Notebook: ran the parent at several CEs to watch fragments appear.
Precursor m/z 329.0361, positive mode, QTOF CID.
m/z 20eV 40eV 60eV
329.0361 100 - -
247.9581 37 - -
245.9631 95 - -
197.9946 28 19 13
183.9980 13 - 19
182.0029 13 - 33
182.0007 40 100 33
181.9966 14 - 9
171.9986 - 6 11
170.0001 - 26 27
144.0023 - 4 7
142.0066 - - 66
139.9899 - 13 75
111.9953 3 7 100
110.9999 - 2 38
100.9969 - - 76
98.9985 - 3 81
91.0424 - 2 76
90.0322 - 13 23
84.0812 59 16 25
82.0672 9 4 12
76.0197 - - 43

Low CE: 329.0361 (C13H14ClN2O4S+) most intense. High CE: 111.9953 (C5H3ClN+) most intense.
- Adduct: [M+H-H2O]+
- MS2 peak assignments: 245.9631 C8H5ClNO4S+; 182.0007 C8H5ClNO2+; 170.0001 C7H5ClNO2+; 142.0066 C6H5ClNO+; 139.9899 C6H3ClNO+; 111.9953 C5H3ClN+; 110.9999 C6H4Cl+; 98.9985 C5H4Cl+
- Neutral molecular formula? C13H15ClN2O5S
- Best-matching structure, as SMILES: OCC1(C)CCN1S(=O)(=O)c1cc2c(cc1Cl)NC(=O)CO2
